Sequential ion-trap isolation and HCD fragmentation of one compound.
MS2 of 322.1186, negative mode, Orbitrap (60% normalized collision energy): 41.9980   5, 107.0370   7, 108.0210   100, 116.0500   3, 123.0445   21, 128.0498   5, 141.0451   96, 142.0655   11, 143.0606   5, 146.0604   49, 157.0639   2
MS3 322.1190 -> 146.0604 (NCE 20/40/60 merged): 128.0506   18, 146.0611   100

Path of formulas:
C18H16N3O3- -(C9H8N2O2)-> C9H8NO-
Q: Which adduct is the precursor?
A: [M-H]-
Q: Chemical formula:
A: C18H17N3O3
Q: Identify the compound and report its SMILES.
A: COc1ccccc1OCC(=O)NN=Cc1c[nH]c2ccccc12
Q: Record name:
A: N'-[(E)-1H-indol-3-ylmethylidene]-2-(2-methoxyphenoxy)acetohydrazide
